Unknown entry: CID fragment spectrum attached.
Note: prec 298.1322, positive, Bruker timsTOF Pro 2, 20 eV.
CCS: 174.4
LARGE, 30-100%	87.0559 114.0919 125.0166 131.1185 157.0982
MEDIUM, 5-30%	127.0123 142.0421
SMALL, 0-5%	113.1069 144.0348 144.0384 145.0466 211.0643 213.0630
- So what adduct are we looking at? [M+H]+
- Neutral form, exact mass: 297.1244
- What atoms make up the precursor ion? C14H21ClN3O2+
- Interpreted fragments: 157.0982 C7H13N2O2+, 142.0421 C7H9ClN+, 131.1185 C6H15N2O+, 125.0166 C7H6Cl+, 114.0919 C6H12NO+, 87.0559 C3H7N2O+
- Suggest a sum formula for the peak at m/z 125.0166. C7H6Cl+
- m/z 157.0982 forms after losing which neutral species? C7H8ClN
- Which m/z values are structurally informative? 125.0166 = chlorobenzyl
- Write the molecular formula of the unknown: C14H20ClN3O2
- RDBE: 6
- Functional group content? amide, urea, benzene ring, aryl chloride
- Resolved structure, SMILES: CC(C)C(=O)NCCNC(=O)NCc1ccc(Cl)cc1
